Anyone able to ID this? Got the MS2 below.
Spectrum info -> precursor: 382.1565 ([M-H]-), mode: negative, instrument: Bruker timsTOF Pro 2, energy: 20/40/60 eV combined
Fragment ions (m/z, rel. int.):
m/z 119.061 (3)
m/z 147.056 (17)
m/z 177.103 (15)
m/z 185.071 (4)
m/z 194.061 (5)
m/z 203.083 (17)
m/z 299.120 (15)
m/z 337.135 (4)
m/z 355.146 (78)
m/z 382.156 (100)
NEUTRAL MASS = 383.1634
PRECURSOR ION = C24H20N3O2-
FORMULA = C24H21N3O2
SMILES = CCC(=O)Nc1ccc(NC(=O)c2ccccc2-c2ccccc2C#N)cc1C
